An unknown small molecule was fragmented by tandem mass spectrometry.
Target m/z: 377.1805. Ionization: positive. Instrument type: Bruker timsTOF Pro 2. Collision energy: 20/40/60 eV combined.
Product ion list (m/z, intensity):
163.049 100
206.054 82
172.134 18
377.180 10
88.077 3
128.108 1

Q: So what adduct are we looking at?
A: [M+H]+
Q: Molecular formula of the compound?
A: C16H23F3N4O3
Q: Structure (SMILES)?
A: CC1CN(C(=O)NCc2nccn2CC(F)(F)F)CC2(CCOC2C)O1
